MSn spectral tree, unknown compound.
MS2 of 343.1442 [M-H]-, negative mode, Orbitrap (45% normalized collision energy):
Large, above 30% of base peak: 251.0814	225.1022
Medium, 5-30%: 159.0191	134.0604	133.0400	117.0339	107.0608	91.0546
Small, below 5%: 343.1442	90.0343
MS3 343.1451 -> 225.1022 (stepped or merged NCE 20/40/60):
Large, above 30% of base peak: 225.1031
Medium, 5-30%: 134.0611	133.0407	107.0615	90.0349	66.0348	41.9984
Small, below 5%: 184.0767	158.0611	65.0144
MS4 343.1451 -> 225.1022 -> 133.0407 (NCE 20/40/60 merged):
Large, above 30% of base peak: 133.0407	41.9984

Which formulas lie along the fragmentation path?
C22H19N2O2- -(C8H6O)-> C14H13N2O- -(C7H8)-> C7H5N2O-
Give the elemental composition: C22H20N2O2
2D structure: Cc1ccc(NC(=O)c2cccc(NC(=O)Cc3ccccc3)c2)cc1
